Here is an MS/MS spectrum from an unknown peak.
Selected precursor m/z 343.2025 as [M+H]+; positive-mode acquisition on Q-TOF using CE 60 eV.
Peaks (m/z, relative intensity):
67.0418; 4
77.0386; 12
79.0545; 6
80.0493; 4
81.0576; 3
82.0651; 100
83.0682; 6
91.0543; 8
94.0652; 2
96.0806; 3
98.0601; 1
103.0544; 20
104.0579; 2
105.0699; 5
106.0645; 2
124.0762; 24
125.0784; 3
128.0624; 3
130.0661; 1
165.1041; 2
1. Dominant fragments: 124.0762 C7H10NO+, 103.0544 C8H7+, 91.0543 C7H7+, 82.0651 C5H8N+, 77.0386 C6H5+
2. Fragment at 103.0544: C8H7+
3. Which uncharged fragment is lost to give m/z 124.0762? C13H17NO2
4. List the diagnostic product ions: 91.0543 = benzyl/tropylium, 77.0386 = phenyl
5. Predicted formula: C20H26N2O3
6. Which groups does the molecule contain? amide, benzene ring, morpholine
7. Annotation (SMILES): o1nc(C)c(C(C)CC(=O)N2CC(C)OCC2c2ccccc2)c1C
